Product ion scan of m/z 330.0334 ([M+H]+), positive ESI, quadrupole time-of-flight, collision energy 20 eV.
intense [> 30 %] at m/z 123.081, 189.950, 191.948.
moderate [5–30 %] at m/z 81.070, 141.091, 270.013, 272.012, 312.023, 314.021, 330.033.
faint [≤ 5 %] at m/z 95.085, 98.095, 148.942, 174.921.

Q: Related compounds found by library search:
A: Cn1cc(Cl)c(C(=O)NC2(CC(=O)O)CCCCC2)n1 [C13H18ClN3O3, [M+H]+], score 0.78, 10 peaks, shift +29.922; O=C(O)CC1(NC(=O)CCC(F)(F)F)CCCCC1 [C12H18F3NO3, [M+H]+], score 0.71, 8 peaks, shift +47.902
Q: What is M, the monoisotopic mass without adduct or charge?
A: 329.0263
Q: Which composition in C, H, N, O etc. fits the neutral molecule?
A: C13H16BrNO4
Q: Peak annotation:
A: 312.023 C13H15BrNO3+, 270.013 C11H13BrNO2+, 189.950 C5H5BrNO2+, 123.081 C8H11O+, 81.070 C6H9+
Q: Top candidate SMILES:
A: O=C(O)CC1(NC(=O)c2coc(Br)c2)CCCCC1
